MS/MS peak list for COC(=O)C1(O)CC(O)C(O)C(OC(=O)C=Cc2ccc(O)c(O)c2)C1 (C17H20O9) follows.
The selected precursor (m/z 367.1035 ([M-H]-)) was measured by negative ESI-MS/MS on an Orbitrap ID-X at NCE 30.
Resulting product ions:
[135.045, 38] [C8H7O2-] [161.024, 15] [C9H5O3-] [179.035, 100] [C9H7O4-] [191.056, 4] [C7H11O6-] [367.101, 18]
